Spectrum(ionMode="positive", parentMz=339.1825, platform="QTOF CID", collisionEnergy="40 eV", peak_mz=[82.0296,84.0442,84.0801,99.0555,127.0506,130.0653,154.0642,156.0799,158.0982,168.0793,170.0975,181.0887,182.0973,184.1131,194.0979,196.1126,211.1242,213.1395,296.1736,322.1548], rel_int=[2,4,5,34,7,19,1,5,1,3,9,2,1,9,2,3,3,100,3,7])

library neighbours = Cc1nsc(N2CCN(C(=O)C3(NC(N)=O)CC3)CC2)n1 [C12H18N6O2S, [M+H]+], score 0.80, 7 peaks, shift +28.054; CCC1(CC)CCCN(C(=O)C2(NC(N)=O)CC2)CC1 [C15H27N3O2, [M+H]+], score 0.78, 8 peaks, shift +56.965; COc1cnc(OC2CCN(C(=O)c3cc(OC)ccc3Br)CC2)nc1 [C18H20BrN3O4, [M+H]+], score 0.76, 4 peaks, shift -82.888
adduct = [M+H]+
formula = C19H22N4O2
fragments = 213.1395 C14H17N2+; 130.0653 C9H8N+; 99.0555 C4H7N2O+
diagnostic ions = 84.0801 = tetrahydropyridinium (piperidine type)
groups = amide, urea, benzene ring, pyridine, piperidine
smiles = NC(=O)NC1(C(=O)N2CCC(c3ccnc4ccccc34)CC2)CC1
